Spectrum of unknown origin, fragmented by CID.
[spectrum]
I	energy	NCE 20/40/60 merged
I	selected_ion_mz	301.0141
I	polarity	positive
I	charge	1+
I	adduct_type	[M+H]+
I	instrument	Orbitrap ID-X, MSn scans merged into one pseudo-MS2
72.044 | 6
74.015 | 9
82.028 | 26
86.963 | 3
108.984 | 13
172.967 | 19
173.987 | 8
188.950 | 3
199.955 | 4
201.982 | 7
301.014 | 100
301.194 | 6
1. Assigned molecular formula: C12H10Cl2N2O3
2. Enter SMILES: c1cc(Cl)c(Cl)c(Oc2cc(=O)n(C)c(=O)n2C)c1
